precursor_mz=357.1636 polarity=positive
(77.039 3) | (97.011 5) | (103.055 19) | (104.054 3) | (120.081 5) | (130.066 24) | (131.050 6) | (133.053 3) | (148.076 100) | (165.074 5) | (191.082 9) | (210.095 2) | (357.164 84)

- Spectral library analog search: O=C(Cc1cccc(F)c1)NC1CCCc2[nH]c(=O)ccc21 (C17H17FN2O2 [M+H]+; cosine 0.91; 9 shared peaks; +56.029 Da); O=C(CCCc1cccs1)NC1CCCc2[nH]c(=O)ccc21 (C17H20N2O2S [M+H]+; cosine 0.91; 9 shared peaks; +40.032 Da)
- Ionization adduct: [M+H]+
- Anyone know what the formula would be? C20H24N2O2S
- Interpreted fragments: 191.082 C10H11N2O2+, 148.076 C9H10NO+, 130.066 C9H8N+
- Structure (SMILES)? O=C(NC1CCCc2[nH]c(=O)ccc21)C1(c2cccs2)CCCCC1
- MS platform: Bruker timsTOF Pro 2
- Which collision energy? stepped 20/40/60 eV
- CCS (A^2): 187.8
